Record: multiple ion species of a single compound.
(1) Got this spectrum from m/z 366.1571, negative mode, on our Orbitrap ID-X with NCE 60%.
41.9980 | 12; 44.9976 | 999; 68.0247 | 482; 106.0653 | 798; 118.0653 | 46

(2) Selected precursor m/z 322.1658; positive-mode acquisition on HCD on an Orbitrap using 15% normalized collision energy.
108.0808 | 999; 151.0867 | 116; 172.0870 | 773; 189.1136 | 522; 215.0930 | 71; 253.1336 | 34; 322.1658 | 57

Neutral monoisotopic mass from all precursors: 321.1589 from 366.1571 as [M+HCOO]-, 321.1585 from 322.1658 as [M+H]+.
Question: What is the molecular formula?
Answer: C18H19N5O
Question: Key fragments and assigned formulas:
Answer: from the [M+H]+ precursor, 215.0930 C11H11N4O+; 189.1136 C10H13N4+; 172.0870 C10H10N3+; 151.0867 C8H11N2O+; 108.0808 C7H10N+
Question: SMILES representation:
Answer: Cc1cccc(NC(=O)NC(Cn2nccn2)c2ccccc2)c1
